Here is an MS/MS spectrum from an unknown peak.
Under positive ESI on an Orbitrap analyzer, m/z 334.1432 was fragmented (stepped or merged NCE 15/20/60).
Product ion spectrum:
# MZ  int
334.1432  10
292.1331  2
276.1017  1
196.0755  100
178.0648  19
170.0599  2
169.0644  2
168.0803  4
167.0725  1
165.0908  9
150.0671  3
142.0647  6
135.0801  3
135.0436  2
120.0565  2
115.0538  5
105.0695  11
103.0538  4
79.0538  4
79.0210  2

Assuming [M+H]+, subtracting the adduct gives 334.1432 - 1.0073 = 333.1359 Da for the neutral.
The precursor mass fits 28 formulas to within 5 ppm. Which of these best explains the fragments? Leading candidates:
C11H17F2N7O3 -0.5 ppm, 95%
C15H20N5O2P +1.4 ppm, 99%
C21H19NO3 -1.7 ppm, 99%
C14H16FN7O2 +2.9 ppm, 99%
C14H19N7OS -3.8 ppm, 97%
Tie-break: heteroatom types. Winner C21H19NO3 (-1.7 ppm, RDBE 13); runner-up C15H20N5O2P needs more element kinds.
Main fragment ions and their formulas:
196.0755 C13H10NO+, loss of C8H10O2
178.0648 C13H8N+, loss of C8H12O3
168.0803 C12H10N+, loss of C9H10O3
165.0908 C10H13O2+, loss of C11H7NO
142.0647 C10H8N+, loss of C11H12O3
115.0538 C9H7+, loss of C12H13NO3
105.0695 C8H9+, loss of C13H11NO3
103.0538 C8H7+, loss of C13H13NO3
79.0538 C6H7+, loss of C15H13NO3
The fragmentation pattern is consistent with O(C)c1ccc(C2CC(=O)Nc3ccc4ccccc4c32)c(OC)c1, formula C21H19NO3.
